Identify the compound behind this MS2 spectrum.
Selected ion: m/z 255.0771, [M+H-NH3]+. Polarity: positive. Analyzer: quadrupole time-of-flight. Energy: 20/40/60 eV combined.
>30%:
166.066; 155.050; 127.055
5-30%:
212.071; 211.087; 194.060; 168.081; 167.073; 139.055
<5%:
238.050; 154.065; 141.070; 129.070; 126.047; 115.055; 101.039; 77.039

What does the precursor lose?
CHNO (isocyanic acid) to 212.071
Based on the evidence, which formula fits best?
C14H13N3O3
Suggested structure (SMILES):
NC(=O)C(NC(=O)c1ccc2ccccc2c1)C(N)=O
